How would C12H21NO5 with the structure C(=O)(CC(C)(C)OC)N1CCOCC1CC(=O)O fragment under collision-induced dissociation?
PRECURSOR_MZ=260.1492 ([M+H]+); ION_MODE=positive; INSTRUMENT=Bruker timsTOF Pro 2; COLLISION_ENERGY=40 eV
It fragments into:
# major [30-100%]
86.061, 130.051
# moderate [5-30%]
83.050, 112.040, 146.082
# minor [0-5%]
84.045
CCS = 155.0
